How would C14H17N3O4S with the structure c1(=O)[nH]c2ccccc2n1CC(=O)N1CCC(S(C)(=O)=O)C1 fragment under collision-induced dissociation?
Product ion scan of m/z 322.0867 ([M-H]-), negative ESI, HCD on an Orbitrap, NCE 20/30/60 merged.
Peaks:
strong (>30%): 145.0401 [C8H5N2O-] 322.0862 [C14H16N3O4S-] 173.0349 [C9H5N2O2-]
medium (5-30%): 78.9854 [CH3O2S-] 63.9619 [O2S-] 117.0453 [C7H5N2-]
weak (<5%): 242.0930 [C13H12N3O2-]
